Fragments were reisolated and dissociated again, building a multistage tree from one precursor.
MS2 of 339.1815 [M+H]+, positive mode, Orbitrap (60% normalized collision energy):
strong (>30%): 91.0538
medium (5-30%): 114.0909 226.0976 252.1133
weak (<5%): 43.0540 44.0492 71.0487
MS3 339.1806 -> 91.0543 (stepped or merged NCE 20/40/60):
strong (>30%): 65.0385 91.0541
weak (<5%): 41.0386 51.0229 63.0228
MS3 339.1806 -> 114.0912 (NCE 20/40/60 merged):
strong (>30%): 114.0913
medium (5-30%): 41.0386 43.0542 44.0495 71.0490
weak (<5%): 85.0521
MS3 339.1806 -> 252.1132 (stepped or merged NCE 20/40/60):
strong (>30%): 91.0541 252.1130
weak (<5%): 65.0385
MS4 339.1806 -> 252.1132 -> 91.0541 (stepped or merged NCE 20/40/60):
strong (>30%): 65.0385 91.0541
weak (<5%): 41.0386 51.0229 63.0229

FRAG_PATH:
C19H23N4O2+ -(C12H16N4O2)-> C7H7+
C19H23N4O2+ -(C13H11N3O)-> C6H12NO+
C19H23N4O2+ -(C4H9NO)-> C15H14N3O+ -(C8H7N3O)-> C7H7+
1. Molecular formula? C19H22N4O2
2. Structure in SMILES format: c1(=O)n(Cc2ccccc2)c2cccnc2n1CCNC(=O)CCC
3. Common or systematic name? N-(2-{1-BENZYL-2-OXO-1H,2H,3H-IMIDAZO[4,5-B]PYRIDIN-3-YL}ETHYL)BUTANAMIDE
